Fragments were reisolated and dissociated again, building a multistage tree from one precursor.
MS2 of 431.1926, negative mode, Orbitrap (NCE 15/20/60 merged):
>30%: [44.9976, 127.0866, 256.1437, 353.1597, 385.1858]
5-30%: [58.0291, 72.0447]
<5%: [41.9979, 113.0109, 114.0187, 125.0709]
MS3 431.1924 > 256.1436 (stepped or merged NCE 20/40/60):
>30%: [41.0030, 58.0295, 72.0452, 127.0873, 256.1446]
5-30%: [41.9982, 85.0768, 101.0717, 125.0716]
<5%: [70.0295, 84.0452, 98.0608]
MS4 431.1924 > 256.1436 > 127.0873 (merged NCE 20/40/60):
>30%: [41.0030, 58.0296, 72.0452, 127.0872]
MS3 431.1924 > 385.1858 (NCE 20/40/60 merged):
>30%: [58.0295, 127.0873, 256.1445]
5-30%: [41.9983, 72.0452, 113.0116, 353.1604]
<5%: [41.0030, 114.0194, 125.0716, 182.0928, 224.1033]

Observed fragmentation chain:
C21H27N4O6- -(C6H9NO5)-> C15H18N3O- -(C9H7N)-> C6H11N2O-
C21H27N4O6- -(CH2O2)-> C20H25N4O4-
ADDUCT	[M+HCOO]-
FORMULA	C20H26N4O4
SMILES	COC(=O)C(C)NC(=O)N1CCN(C(=O)CCc2c[nH]c3ccccc23)CC1
